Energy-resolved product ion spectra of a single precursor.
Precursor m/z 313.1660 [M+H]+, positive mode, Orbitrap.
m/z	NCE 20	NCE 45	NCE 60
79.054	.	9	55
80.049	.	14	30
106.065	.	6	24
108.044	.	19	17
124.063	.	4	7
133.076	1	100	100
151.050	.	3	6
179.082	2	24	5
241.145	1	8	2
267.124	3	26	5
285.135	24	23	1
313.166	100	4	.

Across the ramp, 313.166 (C17H21N4O2+) is the base peak at the low end and 133.076 (C8H9N2+) at the high end.
{"fragments": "285.135 C15H17N4O2+; 267.124 C15H15N4O+; 179.082 C9H11N2O2+; 133.076 C8H9N2+; 108.044 C6H6NO+; 106.065 C7H8N+; 80.049 C5H6N+", "formula": "C17H20N4O2", "smiles": "CCOc1cc(CNC(=O)c2ncnc3c2CCCC3)ccn1"}
